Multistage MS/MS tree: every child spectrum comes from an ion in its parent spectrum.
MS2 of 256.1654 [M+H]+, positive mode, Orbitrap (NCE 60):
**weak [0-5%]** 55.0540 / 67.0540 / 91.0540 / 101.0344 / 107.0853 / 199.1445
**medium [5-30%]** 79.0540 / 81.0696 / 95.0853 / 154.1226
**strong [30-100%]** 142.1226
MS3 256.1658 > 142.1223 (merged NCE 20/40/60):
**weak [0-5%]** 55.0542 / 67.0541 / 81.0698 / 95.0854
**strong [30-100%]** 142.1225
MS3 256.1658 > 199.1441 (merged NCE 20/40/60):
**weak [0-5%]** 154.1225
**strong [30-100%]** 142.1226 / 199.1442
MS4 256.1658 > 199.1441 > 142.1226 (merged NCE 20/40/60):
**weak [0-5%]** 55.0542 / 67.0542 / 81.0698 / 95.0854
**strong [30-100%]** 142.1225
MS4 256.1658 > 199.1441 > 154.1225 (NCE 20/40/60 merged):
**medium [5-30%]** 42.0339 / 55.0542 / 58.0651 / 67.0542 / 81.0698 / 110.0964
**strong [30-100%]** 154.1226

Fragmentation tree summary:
C12H22N3O3+ -(C4H6N2O2)-> C8H16NO+
C12H22N3O3+ -(C2H3NO)-> C10H19N2O2+ -(C2H3NO)-> C8H16NO+
C12H22N3O3+ -(C2H3NO)-> C10H19N2O2+ -(CH3NO)-> C9H16NO+
Formula: C12H21N3O3
Smiles: C(NC(=O)NC)C(=O)N1CCC2(CCOCC2)C1
